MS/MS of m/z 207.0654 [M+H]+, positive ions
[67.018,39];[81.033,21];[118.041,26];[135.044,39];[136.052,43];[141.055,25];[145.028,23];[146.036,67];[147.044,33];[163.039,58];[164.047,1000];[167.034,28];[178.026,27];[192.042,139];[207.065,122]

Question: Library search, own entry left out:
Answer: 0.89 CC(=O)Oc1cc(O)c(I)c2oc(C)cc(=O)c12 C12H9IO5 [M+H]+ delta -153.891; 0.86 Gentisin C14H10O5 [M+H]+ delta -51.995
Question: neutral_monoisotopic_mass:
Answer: 206.0579
Question: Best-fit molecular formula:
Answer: C11H10O4
Question: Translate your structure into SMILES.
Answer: COc1cc(O)c2c(=O)cc(C)oc2c1
Question: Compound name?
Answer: Eugenin
Question: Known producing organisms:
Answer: Syzygium aromaticum, Harrisonia perforata, among others
Question: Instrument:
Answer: Orbitrap ID-X
Question: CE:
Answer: 60% (normalized)
